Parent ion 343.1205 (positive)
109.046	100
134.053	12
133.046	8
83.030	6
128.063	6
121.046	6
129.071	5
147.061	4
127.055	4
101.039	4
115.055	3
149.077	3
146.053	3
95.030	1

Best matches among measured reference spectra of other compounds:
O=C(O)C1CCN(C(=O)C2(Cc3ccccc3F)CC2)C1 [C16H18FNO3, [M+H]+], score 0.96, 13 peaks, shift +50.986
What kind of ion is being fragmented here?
[M+H]+
Formula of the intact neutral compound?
C17H15FN4O3
Q: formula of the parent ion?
C17H16FN4O3+
Annotate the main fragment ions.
147.061 C10H8F+; 134.053 C9H7F+; 133.046 C9H6F+; 121.046 C8H6F+; 109.046 C7H6F+
Output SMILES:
O=c1[nH]c(=O)c(-c2noc(C3(Cc4ccc(F)cc4)CC3)n2)cn1C
Which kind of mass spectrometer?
Bruker timsTOF Pro 2
CE:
60 eV
CCS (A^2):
176.0
